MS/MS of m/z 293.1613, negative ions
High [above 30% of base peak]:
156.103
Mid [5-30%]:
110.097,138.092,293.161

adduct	[M-H]-
neutral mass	294.1692
candidate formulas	C9H23ClN8O (+0.8 ppm), C8H23N8O2P (+1.4 ppm), C14H22N4O3 (-2.1 ppm), C13H26O7 (+2.5 ppm), C14H25ClF2N2 (+3.9 ppm); 7 CHNOPSFCl formulas within 5 ppm
formula	C14H22N4O3
fragments	156.103 C8H14NO2-; 138.092 C8H12NO-; 110.097 C7H12N-
smiles	Cc1[nH]ncc1CNC(=O)N1CCCCC1CCC(=O)O
instrument	Orbitrap ID-X, MSn scans merged into one pseudo-MS2
collision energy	NCE 15/20/40/60 merged
